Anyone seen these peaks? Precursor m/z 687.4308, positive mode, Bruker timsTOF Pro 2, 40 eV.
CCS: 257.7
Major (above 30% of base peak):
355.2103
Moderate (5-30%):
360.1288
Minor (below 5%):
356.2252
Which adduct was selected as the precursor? [2M+Na]+. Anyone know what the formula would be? C18H28N4O2. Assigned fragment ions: 355.2103 C18H28N4NaO2+.
